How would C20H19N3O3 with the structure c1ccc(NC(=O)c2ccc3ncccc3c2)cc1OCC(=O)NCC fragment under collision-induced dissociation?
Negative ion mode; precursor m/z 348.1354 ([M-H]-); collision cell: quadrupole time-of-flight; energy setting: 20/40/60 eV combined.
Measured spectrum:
major, 30-100%: 118.0276, 134.0247 [C7H4NO2-], 261.0654 [C16H9N2O2-], 263.0807 [C16H11N2O2-], 290.1314 [C18H16N3O-], 348.1375 [C20H18N3O3-] | minor, 0-5%: 92.0260, 184.0046
CCS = 206.2
